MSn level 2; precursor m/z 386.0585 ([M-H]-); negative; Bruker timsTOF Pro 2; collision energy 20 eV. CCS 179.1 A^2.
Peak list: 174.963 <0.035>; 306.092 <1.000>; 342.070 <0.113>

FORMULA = C15H18ClN3O5S
SMILES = c1c(S(=O)(=O)Nc2c(C)nn(CCOC)c2C)ccc(C(=O)O)c1Cl
